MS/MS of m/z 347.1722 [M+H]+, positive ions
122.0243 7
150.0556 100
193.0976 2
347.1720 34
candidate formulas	C17H22N4O4 (+2.4 ppm), C13H27FO9 (+2.9 ppm), C13H28ClFN2O5 (-6.2 ppm), C12H28F2N4OS2 (-6.7 ppm), C13H24FN6O2P (-9.6 ppm); 52 CHNOPSFCl formulas within 10 ppm
formula	C17H22N4O4
fragments	150.0556 C8H8NO2+; 122.0243 C6H4NO2+
name	4-(6-ethoxypyridine-3-carbonyl)-2-[5-(propan-2-yl)-1,3,4-oxadiazol-2-yl]morpholine
smiles	CCOc1ccc(C(=O)N2CCOC(c3nnc(C(C)C)o3)C2)cn1
instrument	Bruker timsTOF Pro 2
collision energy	20 eV
ccs	186.3
